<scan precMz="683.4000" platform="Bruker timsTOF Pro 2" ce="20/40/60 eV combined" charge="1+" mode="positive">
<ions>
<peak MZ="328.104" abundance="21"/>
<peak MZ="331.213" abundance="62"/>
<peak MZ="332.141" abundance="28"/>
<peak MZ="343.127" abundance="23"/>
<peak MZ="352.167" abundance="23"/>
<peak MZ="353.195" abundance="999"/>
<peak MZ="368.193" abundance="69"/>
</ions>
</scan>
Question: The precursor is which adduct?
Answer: [2M+Na]+
Question: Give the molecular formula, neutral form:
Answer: C18H26N4O2
Question: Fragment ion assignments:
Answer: 353.195 C18H26N4NaO2+
